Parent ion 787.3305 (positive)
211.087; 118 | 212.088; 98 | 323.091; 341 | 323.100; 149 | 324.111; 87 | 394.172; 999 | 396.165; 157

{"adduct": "[2M+H]+", "formula": "C21H23N5OS", "fragments": "211.087 C13H11N2O+", "smiles": "O=C(Nc1nc(CN2CCCC2)cs1)c1cc(C2CC2)nn1-c1ccccc1", "instrument": "Bruker timsTOF Pro 2", "collision_energy": "20/40/60 eV combined", "ccs": "261.3"}
